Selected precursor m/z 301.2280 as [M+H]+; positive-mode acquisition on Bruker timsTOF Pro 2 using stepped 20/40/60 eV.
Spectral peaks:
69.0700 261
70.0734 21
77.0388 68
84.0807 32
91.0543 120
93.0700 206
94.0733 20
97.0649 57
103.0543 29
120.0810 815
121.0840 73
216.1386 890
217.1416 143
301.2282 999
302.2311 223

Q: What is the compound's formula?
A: C19H28N2O
Q: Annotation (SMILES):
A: O=C(NCc1ccc(CN2CCCCC2)cc1)C1CCCC1
